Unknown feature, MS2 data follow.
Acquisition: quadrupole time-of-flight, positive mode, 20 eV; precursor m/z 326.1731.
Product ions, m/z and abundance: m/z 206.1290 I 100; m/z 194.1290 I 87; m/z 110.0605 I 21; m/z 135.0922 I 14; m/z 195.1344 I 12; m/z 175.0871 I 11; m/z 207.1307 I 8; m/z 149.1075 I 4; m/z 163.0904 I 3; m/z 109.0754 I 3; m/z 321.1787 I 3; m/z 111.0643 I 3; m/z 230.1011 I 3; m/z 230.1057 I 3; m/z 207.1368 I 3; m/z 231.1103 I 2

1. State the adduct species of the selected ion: [M+H]+
2. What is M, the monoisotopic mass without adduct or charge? 325.1651
3. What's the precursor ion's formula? C16H20N7O+
4. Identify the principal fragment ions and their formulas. 206.1290 C11H16N3O+, 194.1290 C10H16N3O+, 110.0605 C6H8NO+
5. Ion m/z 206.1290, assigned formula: C11H16N3O+
6. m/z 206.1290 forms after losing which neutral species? C5H4N4
7. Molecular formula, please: C16H19N7O
8. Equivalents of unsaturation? 11
9. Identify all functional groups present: lactam; nitrile; pyrazole
10. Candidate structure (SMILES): Cc1c(C2C(CNc3cnc(C#N)cn3)CC(=O)N2C)cnn1C
